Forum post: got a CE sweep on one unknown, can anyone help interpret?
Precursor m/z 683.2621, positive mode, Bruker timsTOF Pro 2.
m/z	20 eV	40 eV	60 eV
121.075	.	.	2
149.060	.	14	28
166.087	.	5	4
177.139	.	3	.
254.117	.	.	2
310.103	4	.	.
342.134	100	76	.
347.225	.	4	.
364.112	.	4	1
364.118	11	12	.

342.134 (C19H20NO5+) rules the low-energy spectrum, and 149.060 (C9H9O2+) rules the high-energy one.
1. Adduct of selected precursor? [2M+H]+
2. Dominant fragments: 342.134 C19H20NO5+; 149.060 C9H9O2+
3. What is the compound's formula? C19H19NO5
4. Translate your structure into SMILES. COC(=O)c1ccc(C)c(NC(=O)Cc2ccc3c(c2)OCCO3)c1
